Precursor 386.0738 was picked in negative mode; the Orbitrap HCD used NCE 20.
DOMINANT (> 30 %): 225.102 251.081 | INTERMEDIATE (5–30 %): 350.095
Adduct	[M+Cl]-
Formula	C19H17N3O2S
Smiles	Cc1ccccc1C(=O)Nc1ccccc1NC(=O)Nc1cccs1
